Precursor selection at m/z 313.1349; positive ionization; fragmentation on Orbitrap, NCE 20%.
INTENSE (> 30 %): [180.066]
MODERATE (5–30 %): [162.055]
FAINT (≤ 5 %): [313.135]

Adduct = [M+H]+
Neutral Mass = 312.1274
Formula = C18H17FN2O2
Smiles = O=C(c1ccc(C2CC2)[nH]c1=O)N1CCCc2cc(F)ccc21
